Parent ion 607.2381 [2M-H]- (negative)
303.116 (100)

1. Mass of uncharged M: 304.1223
2. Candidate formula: C16H17FN2O3
3. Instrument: Bruker timsTOF Pro 2
4. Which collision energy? 20 eV
5. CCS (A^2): 237.8
